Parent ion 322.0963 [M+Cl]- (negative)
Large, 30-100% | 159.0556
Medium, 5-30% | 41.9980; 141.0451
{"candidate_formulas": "C15H17N3O3 (-0.3 ppm), C8H23ClN5O2P (-3.1 ppm), C9H18N7O2P (+3.3 ppm); 13 CHNOPSFCl formulas within 5 ppm", "formula": "C15H17N3O3", "precursor_ion": "C15H17ClN3O3-", "diagnostic_ions": "41.9980 = cyanate", "name": "4-hydroxy-1-(1H-indole-7-carbonyl)piperidine-4-carboxamide", "smiles": "NC(=O)C1(O)CCN(C(=O)c2cccc3cc[nH]c23)CC1", "instrument": "Orbitrap ID-X", "collision_energy": "NCE 60"}
